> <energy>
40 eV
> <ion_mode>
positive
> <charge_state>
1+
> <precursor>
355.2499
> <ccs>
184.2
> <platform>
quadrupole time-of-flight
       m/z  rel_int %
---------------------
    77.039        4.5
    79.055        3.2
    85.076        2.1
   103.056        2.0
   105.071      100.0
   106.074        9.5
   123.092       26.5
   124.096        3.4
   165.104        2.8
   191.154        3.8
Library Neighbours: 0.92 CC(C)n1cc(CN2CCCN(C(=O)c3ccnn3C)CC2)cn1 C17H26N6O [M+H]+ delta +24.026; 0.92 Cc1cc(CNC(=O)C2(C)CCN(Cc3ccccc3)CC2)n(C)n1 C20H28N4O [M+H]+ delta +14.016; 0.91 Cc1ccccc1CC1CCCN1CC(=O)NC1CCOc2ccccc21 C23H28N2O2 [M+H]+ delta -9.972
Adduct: [M+H]+
Neutral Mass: 354.2420
Formula: C21H30N4O
Fragments: 191.154 C12H19N2+; 123.092 C7H11N2+; 105.071 C8H9+; 79.055 C6H7+; 77.039 C6H5+
Smiles: N1(Cc2ccccc2C)CCN(C(=O)CCc2c(C)nn(C)c2C)CC1
Name: 1-{4-[(2-methylphenyl)methyl]piperazin-1-yl}-3-(1,3,5-trimethyl-1H-pyrazol-4-yl)propan-1-one
